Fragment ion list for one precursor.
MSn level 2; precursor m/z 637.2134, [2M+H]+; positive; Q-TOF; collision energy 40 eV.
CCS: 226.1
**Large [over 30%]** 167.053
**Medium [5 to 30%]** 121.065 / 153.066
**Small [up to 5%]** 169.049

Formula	C16H18N2O3S
Smiles	CC(c1ccc(S(C)=O)cc1)N(C)C(=O)c1ncccc1O
